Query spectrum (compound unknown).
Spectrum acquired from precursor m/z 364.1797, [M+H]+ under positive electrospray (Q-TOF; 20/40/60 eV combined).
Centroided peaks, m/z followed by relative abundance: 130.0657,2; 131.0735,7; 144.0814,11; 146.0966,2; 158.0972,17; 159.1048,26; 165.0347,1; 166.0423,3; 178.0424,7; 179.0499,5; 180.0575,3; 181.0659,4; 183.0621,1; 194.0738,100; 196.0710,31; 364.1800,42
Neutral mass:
363.1714
Which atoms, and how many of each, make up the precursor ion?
C19H27ClN3O2+
List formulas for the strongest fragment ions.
194.0738 C11H13ClN+; 178.0424 C10H9ClN+; 159.1048 C11H13N+; 158.0972 C11H12N+; 144.0814 C10H10N+; 131.0735 C9H9N+
Fragment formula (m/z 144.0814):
C10H10N+
Neutral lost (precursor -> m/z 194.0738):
C8H14N2O2
Empirical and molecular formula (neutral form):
C19H26ClN3O2
Rings/DBs:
8
What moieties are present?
amide; aniline nitrogen; benzene ring; piperidine; aryl chloride
Name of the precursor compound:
N-{1-[2-(7-chloro-8-methyl-1,2,3,4-tetrahydroquinolin-1-yl)acetyl]piperidin-3-yl}acetamide
Suggested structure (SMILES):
c1(C)c(Cl)ccc2c1N(CC(=O)N1CCCC(NC(C)=O)C1)CCC2
